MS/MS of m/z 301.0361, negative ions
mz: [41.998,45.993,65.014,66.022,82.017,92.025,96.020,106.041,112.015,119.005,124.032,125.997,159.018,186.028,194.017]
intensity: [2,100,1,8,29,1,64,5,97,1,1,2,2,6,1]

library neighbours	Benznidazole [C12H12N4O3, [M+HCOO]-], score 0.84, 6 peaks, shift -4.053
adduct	[M-H]-
neutral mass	302.0438
formula	C8H7F5N4O3
rdbe	5
smiles	O=C(Cn1ccnc1[N+](=O)[O-])NCC(F)(F)C(F)(F)F
name	EF-5
instrument	Orbitrap ID-X
collision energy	NCE 60
